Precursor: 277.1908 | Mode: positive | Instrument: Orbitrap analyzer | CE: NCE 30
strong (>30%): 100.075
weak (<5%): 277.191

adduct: [M+H]+
neutral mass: 276.1838
formula: C16H24N2O2
diagnostic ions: 100.075 = methylene-morpholinium
rdbe: 6
class: Indoles and derivatives
groups: ketone, tertiary amine, morpholine
smiles: CCc1c(C)[nH]c2c1C(=O)C(CN1CCOCC1)CC2
name: Molindone
